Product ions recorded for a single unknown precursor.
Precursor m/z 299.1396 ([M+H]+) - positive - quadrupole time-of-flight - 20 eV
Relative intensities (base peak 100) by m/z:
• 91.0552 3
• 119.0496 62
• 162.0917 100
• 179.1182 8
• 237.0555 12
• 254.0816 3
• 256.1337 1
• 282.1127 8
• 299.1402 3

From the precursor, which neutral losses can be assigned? H3N (ammonia) to 282.1127
Formula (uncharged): C17H18N2O3
Q: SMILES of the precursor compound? CN(C)C(=O)c1cccc(COc2ccccc2C(N)=O)c1
